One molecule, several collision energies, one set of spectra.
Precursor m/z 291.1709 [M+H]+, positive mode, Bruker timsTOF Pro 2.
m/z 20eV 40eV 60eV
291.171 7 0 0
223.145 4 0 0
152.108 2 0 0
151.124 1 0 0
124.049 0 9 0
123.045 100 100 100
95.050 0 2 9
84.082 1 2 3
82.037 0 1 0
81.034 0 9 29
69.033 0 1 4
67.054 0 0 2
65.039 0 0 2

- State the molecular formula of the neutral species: C16H22N2O3
- Which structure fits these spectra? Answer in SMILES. C(=O)(C1CC1)N1CCC(NC(=O)c2cc(C)oc2C)CC1
